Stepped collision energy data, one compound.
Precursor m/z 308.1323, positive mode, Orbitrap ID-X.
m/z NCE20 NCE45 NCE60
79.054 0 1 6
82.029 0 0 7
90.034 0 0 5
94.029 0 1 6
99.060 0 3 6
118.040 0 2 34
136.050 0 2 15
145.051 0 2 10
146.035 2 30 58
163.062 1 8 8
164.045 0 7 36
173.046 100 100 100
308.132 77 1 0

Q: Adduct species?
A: [M+H]+
Q: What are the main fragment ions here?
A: 173.046 C8H5N4O+
Q: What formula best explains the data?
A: C14H15F2N5O
Q: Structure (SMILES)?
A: c1cnc(-n2cncn2)c(C(=O)NC2CCC(F)(F)CC2)c1
Q: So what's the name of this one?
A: N-(4,4-difluorocyclohexyl)-2-(1H-1,2,4-triazol-1-yl)pyridine-3-carboxamide
